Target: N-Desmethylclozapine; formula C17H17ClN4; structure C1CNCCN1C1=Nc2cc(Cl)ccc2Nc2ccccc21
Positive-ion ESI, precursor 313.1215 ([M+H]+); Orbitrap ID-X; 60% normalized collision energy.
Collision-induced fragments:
strong (>30%): 192.068 [C13H8N2+]
medium (5-30%): 70.065 [C4H8N+] 227.037 [C13H8ClN2+] 270.080 [C15H13ClN3+]
weak (<5%): 44.050 [C2H6N+] 226.029 [C13H7ClN2+] 253.053 [C15H10ClN2+] 296.095 [C17H15ClN3+]
